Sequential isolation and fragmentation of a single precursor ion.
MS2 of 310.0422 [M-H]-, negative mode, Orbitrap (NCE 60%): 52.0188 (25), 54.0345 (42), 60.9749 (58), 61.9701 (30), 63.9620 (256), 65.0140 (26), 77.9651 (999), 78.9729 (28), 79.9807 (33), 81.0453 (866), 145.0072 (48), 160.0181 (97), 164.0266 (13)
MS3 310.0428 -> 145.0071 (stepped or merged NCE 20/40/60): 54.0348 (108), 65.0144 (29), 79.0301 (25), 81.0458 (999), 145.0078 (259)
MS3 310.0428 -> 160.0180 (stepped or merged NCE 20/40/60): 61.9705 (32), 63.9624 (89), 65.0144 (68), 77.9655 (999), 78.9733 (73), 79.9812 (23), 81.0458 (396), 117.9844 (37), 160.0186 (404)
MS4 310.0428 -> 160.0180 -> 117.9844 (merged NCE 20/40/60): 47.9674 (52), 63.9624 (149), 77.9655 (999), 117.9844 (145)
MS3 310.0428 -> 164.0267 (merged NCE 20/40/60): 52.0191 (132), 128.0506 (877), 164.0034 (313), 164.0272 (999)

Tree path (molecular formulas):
C13H13ClN3O2S- -(C9H8ClN)-> C4H5N2O2S-
C13H13ClN3O2S- -(C9H7Cl)-> C4H6N3O2S- -(C2H4N)-> C2H2N2O2S-
C13H13ClN3O2S- -(C4H6N2O2S)-> C9H7ClN-
Question: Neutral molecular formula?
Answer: C13H14ClN3O2S
Question: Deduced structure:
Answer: C1(NS(=O)(=O)c2cnn(C)c2)CCc2c(Cl)cccc21
